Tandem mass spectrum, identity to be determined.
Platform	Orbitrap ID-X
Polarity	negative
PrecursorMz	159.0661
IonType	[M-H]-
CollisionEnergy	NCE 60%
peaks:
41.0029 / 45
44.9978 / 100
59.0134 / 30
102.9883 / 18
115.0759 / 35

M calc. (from [M-H]-): 159.0661 + 1.0073 = 160.0734 Da
Within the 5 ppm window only C7H12O4 is returned (error -1.1 ppm, RDBE 2).
Subformula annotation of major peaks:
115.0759 C6H11O2-, loss of carbon dioxide (CO2)
59.0134 C2H3O2-, loss of C5H8O2; acetate or sugar cross-ring ion
44.9978 CHO2-, loss of C6H10O2
41.0029 C2HO-, loss of C5H10O3
Hit: 3,3-DIMETHYLGLUTARIC ACID, C7H12O4, CC(C)(CC(=O)O)CC(=O)O
Which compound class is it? Fatty acids and conjugates
